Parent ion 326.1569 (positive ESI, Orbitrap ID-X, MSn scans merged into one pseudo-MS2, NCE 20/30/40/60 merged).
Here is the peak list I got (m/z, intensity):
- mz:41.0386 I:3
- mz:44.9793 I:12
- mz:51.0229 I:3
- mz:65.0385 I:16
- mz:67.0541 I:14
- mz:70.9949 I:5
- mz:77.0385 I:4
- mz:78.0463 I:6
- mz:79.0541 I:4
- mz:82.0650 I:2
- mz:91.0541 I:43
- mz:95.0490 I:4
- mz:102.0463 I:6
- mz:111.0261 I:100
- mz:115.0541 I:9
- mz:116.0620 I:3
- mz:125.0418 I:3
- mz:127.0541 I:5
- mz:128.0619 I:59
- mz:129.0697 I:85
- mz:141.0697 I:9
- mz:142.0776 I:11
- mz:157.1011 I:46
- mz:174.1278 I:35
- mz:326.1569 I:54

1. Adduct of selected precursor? [M+H]+
2. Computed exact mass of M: 325.1500
3. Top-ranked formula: C20H23NOS
4. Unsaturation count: 10
5. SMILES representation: Cc1ccsc1CCC(=O)N1CC2(CC(c3ccccc3)C2)C1
